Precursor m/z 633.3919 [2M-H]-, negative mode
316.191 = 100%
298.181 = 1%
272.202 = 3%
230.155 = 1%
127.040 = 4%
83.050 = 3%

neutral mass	317.1991
formula	C19H27NO3
precursor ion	C38H53N2O6-
smiles	CC(CC(=O)O)CC(=O)N1CCc2ccc(C(C)(C)C)cc2C1
instrument	Bruker timsTOF Pro 2
collision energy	stepped 20/40/60 eV
ccs	259.0
